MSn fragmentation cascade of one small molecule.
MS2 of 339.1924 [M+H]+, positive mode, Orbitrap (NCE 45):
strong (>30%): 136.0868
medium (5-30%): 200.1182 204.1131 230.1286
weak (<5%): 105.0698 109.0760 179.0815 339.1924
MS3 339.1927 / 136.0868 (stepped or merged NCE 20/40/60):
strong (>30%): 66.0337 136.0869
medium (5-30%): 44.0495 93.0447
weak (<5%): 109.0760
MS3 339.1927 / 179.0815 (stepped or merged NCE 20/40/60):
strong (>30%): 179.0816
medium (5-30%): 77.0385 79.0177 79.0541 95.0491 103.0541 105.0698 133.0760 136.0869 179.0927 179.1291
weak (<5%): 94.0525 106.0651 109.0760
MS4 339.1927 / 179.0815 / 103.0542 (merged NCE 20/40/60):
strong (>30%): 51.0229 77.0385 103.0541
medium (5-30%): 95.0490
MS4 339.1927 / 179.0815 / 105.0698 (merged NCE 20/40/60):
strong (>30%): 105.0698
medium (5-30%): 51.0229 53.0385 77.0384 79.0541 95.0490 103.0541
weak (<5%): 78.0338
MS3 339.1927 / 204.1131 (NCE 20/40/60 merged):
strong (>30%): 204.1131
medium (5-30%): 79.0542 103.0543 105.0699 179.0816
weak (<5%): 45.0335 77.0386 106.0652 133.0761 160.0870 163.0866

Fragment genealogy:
C18H23N6O+, minus C11H13N3O gives C7H10N3+
C18H23N6O+, minus C7H9N3 gives C11H14N3O+
What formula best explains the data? C18H22N6O. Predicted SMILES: c1ncc(C)c(N2CCN(C(=O)c3cc4c(nn3)CCCC4)CC2)n1.
